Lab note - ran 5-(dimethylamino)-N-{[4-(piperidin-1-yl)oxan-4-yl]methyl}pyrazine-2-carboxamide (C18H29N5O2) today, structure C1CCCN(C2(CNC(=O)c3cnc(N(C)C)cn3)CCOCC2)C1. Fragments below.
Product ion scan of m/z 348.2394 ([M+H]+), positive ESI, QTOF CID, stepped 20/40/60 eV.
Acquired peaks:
<m_z>80.037 86.097 95.061 97.065 122.072 150.067 167.093 233.140 263.151 348.240</m_z>
<intensity>13 22 61 6 18 100 3 3 50 76</intensity>
Ion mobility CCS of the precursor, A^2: 187.3
